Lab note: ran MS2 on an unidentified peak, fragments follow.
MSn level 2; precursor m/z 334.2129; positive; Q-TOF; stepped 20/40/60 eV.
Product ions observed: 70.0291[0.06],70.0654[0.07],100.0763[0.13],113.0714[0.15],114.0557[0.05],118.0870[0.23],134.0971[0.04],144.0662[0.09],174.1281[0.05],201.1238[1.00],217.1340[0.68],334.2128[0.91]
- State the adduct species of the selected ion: [M+H]+
- What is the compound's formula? C18H27N3O3
- Structure, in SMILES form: CC(CNC(=O)N1CCOCC1CO)N1CCc2ccccc2C1
